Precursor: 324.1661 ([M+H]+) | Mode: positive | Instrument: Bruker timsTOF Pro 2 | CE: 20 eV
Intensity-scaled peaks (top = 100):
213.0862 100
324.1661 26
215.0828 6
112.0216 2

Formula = C15H22FN5S
Fragments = 213.0862 C10H14FN2S+
Smiles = Cc1nc(CN2CC(F)CC2CN(C)Cc2cc[nH]n2)cs1
